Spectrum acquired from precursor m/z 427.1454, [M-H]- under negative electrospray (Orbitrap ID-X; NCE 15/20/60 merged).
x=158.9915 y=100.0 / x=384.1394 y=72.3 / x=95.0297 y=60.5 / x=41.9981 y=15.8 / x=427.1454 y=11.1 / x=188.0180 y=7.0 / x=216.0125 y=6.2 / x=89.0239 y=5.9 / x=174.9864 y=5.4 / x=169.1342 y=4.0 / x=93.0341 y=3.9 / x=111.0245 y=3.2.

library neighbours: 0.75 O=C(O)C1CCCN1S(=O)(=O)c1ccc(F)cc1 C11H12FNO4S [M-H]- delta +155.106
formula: C18H25FN4O5S
fragments: 384.1394 C17H23FN3O4S-; 169.1342 C9H17N2O-; 95.0297 C6H4F-; 93.0341 C6H5O-; 41.9981 CNO-
neutral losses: CHNO (isocyanic acid) to 384.1394
smiles: NC(=O)N1CCCC(CNC(=O)C2CC(O)CN2S(=O)(=O)c2ccc(F)cc2)C1
